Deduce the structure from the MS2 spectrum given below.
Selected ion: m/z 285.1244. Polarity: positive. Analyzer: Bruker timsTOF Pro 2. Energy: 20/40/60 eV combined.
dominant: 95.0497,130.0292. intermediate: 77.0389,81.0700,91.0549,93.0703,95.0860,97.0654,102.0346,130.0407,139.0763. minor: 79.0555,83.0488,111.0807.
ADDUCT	[M+H-H2O]+
NEUTRAL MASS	302.1267
DIAGNOSTIC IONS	77.0389 = phenyl
FORMULA	C16H18N2O4
SMILES	C1CC(C(CNC(=O)c2ccc(C#N)cc2)C(=O)O)CCO1
